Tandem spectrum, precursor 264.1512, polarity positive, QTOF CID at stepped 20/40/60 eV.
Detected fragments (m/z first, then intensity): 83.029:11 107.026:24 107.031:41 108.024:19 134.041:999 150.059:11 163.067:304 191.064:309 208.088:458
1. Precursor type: [M+H]+
2. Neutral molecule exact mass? 263.1434
3. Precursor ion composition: C14H19FN3O+
4. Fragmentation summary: 208.088 C10H11FN3O+, 191.064 C10H8FN2O+, 163.067 C9H8FN2+, 134.041 C8H5FN+, 107.031 C7H4F+
5. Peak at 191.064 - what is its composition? C10H8FN2O+
6. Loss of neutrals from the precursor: C4H8 (butene) to 208.088
7. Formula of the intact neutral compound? C14H18FN3O
8. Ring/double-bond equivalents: 7
9. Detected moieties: amide; tertiary amine; nitrile; benzene ring; aryl fluoride
10. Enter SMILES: CC(C)(C)N(CC(N)=O)Cc1ccc(F)cc1C#N
